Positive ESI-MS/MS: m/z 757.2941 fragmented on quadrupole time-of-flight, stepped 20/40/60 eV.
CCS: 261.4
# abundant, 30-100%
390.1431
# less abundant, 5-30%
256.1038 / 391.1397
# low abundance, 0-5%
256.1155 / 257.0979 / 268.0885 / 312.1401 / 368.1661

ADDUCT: [2M+Na]+
FORMULA: C20H21N3O4
FRAGMENTS: 390.1431 C20H21N3NaO4+
